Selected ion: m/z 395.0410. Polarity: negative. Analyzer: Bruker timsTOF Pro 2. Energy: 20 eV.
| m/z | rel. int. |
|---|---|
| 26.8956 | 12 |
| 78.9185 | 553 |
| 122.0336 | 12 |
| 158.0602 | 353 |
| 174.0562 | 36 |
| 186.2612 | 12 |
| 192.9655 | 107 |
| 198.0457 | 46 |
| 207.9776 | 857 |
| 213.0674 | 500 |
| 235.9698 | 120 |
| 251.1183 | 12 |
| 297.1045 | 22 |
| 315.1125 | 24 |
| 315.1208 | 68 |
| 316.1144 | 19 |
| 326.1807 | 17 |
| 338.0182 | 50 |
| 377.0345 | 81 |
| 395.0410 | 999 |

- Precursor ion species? [M-H]-
- Neutral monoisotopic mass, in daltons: 396.0473
- formula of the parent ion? C20H16BrN2O2-
- Peak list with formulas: 213.0674 C12H9N2O2-; 207.9776 C9H7BrN-; 78.9185 Br-
- Give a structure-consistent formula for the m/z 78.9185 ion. Br-
- Going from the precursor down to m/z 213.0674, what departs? C8H7Br
- Telltale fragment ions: 78.9185 = bromide
- From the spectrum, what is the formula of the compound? C20H17BrN2O2
- Rings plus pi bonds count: 13
- What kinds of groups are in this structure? amide; benzene ring; pyridine; aryl bromide
- Structure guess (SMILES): Cn1cc(C(=O)NC2CC2c2ccccc2Br)c2ccccc2c1=O
